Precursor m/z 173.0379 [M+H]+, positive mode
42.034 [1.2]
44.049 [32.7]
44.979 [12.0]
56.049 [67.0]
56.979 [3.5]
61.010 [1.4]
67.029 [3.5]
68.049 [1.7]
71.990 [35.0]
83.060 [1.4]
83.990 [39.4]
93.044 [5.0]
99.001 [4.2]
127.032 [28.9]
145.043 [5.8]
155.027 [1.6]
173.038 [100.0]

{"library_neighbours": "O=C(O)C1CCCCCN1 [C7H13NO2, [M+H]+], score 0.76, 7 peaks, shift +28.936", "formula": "C6H8N2O2S", "fragments": "145.043 C5H9N2OS+; 127.032 C5H7N2S+; 99.001 C3H3N2S+; 83.990 C3H2NS+; 44.049 C2H6N+", "neutral_losses": "CO (carbon monoxide) to 145.043, CH2O2 (formic acid (or H2O + CO)) to 127.032", "smiles": "CCNc1nc(C(=O)O)cs1", "instrument": "Orbitrap ID-X", "collision_energy": "NCE 45"}
